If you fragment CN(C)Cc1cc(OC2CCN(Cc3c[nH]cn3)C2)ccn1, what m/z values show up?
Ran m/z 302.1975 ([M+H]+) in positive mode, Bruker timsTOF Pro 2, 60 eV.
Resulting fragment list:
Major, > 30 %	81.0450 [C4H5N2+]
Moderate, 5–30 %	70.0656 [C4H8N+]	96.0449 [C5H6NO+]	150.1008 [C8H12N3+]
Minor, ≤ 5 %	108.0448 [C6H6NO+]	151.0870 [C8H11N2O+]
CCS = 166.1
